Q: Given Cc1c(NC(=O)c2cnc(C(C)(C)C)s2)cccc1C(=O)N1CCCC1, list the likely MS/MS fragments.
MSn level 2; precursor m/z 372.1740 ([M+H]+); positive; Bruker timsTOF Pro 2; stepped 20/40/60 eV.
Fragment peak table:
83.9902:109 = C3H2NS+
98.0604:118 = C5H8NO+
140.0533:127 = C7H10NS+
142.0690:96 = C7H12NS+
168.0480:161 = C8H10NOS+
231.1127:97 = C13H15N2O2+
301.1010:539 = C16H17N2O2S+
372.1752:999 = C20H26N3O2S+
Collision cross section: 191.6
